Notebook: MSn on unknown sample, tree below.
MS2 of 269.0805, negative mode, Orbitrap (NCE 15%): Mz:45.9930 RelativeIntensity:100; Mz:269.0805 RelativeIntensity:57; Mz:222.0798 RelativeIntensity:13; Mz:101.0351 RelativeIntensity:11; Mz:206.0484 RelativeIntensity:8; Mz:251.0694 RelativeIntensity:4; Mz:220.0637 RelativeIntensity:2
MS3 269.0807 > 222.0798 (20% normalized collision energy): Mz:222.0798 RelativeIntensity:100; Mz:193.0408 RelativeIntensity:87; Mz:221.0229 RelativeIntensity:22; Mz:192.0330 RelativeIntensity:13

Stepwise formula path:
C11H14ClN4O2- -(HNO2)-> C11H13ClN3-
{"adduct": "[M-H]-", "formula": "C11H15ClN4O2", "class": "Halopyridines", "smiles": "C(=C(NC)N(CC)Cc1ccc(Cl)nc1)[N+](=O)[O-]", "name": "Nitenpyram"}
